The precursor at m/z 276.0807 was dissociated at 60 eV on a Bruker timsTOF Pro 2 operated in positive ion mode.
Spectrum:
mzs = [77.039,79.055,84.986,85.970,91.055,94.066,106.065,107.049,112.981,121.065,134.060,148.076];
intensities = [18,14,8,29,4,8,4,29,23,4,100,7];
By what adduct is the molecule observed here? [M+H]+. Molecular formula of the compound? C13H13N3O2S. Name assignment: 2,7-dimethyl-4-(1,2,5-thiadiazole-3-carbonyl)-3,4-dihydro-2H-1,4-benzoxazine. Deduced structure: Cc1ccc2c(c1)OC(C)CN2C(=O)c1cnsn1.
